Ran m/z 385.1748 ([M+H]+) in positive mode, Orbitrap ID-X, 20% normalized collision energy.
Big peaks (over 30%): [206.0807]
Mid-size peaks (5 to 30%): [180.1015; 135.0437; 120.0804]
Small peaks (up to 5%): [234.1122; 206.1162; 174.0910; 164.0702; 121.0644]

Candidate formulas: C13H28N4O7S (-0.9 ppm), C11H26Cl2N10O (+1.9 ppm), C21H24N2O5 (-2.6 ppm); 48 CHNOPSFCl formulas within 5 ppm
Which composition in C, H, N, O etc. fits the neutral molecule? C21H24N2O5
Formula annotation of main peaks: 206.0807 C11H12NO3+, 180.1015 C10H14NO2+, 135.0437 C8H7O2+
Which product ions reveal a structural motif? 135.0437 = methylenedioxybenzyl or methoxybenzoyl, 120.0804 = phenylalanine immonium
Connectivity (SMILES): COC(=O)C(Cc1ccccc1)NC(=O)CCNC(=O)c1cccc(OC)c1
